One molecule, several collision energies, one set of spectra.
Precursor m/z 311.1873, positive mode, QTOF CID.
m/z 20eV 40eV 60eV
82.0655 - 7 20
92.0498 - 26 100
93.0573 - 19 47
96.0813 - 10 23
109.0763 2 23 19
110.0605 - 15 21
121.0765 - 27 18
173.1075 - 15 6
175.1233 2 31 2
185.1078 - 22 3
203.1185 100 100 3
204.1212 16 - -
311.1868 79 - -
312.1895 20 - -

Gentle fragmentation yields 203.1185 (C12H15N2O+) as the main ion, while stronger fragmentation makes 92.0498 (C6H6N+) the main ion.
Q: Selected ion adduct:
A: [M+H]+
Q: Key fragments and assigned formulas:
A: 203.1185 C12H15N2O+; 185.1078 C12H13N2+; 175.1233 C11H15N2+; 173.1075 C11H13N2+; 121.0765 C7H9N2+; 110.0605 C6H8NO+; 109.0763 C6H9N2+; 96.0813 C6H10N+
Q: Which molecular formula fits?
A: C18H22N4O
Q: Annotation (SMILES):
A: Cc1cccc(NC(=O)C2CCN(Cc3ccccn3)CC2)n1
